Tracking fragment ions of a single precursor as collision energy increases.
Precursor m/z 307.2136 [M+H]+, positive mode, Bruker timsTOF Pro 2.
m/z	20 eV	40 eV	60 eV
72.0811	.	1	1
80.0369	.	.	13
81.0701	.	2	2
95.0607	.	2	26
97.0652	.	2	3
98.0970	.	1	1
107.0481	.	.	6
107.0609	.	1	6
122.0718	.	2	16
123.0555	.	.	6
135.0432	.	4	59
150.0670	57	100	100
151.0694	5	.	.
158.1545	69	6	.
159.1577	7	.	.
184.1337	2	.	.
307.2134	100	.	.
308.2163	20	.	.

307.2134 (C16H27N4O2+) dominates at low energy and 150.0670 (C7H8N3O+) at high energy.
Formula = C16H26N4O2
Smiles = C1CCOC(CN(CCC)C(=O)Nc2cnc(CC)nc2)C1
